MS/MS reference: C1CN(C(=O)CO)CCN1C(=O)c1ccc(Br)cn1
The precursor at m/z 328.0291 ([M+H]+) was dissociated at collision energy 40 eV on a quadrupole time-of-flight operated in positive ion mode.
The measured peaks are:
[70.0648,2] C4H8N+
[76.0179,2] C5H2N+
[85.0762,4] C4H9N2+
[97.0759,2] C5H9N2+
[99.0918,7] C5H11N2+
[102.0552,4] C4H8NO2+
[155.9447,100] C5H3BrN+
[182.9563,8] C6H4BrN2+
[183.9400,33] C6H3BrNO+
[226.9815,34] C8H8BrN2O+
[252.0134,3] C10H11BrN3+
[270.0238,5] C10H13BrN3O+
Ion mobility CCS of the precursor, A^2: 158.6
